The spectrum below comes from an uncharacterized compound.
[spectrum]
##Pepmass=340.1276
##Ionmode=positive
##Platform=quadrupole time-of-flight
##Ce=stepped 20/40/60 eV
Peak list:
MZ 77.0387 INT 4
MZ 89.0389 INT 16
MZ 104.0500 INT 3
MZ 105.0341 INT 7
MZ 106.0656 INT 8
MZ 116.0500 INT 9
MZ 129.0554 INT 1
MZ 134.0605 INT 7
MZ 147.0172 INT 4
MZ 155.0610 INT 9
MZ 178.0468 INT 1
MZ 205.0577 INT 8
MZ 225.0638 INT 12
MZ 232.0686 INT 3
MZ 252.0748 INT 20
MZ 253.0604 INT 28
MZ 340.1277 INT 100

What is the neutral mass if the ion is [M+H]+? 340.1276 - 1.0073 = 339.1203 Da.
Of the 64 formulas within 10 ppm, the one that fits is C16H16F3N3O2 (+2.5 ppm, RDBE 9).
Fragment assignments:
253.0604 C12H8F3N2O+, loss of C4H9NO
252.0748 C12H9F3N3+, loss of C4H8O2
225.0638 C11H8F3N2+, loss of C5H9NO2
205.0577 C11H7F2N2+, loss of C5H10FNO2
116.0500 C8H6N+, loss of C8H11F3N2O2
106.0656 C7H8N+, loss of C9H9F3N2O2
89.0389 C7H5+, loss of C9H12F3N3O2
Fragmentation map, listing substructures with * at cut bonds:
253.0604 *C(=O)c1ccc(Cn2ccc(C(F)(F)F)n2)cc1
225.0638 *c1ccc(Cn2ccc(C(F)(F)F)n2)cc1
89.0389 *Cc1ccc(*)cc1
Top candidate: N-(3-methyloxetan-3-yl)-4-{[3-(trifluoromethyl)-1H-pyrazol-1-yl]methyl}benzamide, C16H16F3N3O2, SMILES CC1(NC(=O)c2ccc(Cn3ccc(C(F)(F)F)n3)cc2)COC1
